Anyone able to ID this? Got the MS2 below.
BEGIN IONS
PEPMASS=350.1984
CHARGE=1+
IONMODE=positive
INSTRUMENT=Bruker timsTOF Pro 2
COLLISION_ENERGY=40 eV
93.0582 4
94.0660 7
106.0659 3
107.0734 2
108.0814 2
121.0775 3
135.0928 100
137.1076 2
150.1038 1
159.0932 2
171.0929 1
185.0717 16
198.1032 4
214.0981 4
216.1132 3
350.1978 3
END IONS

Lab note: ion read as [M+H]+, so M = 350.1984 - 1.0073 = 349.1911 Da.
Neutral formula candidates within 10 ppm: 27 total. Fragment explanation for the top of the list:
C17H24FN5O2 -0.8 ppm, 100%
C18H28N3O2P -2.3 ppm, 100%
C20H23N5O +2.5 ppm, 100%
C17H27N5OS -7.2 ppm, 100%
Parsimony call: C20H23N5O (+2.5 ppm, RDBE 12) beats C17H24FN5O2, which covers the fragments equally but needs more heteroatom kinds.
Taking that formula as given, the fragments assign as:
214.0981 C12H12N3O+, loss of C8H12N2
198.1032 C12H12N3+, loss of C8H12N2O
185.0717 C11H9N2O+, loss of C9H15N3
135.0928 C8H11N2+, loss of C12H13N3O
121.0775 C7H9N2+, loss of C13H15N3O
94.0660 C6H8N+, loss of C14H16N4O
93.0582 C6H7N+, loss of C14H17N4O
Here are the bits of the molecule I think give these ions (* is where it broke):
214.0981 *N(C)C(=O)c1cc(C)n(-c2ccccc2)n1
185.0717 *C(=O)c1cc(C)n(-c2ccccc2)n1
135.0928 *Cc1ccc(N(C)C)nc1
121.0775 *c1ccc(N(C)C)nc1
Compound: Cc1cc(C(=O)N(C)Cc2ccc(N(C)C)nc2)nn1-c1ccccc1; Formula: C20H23N5O
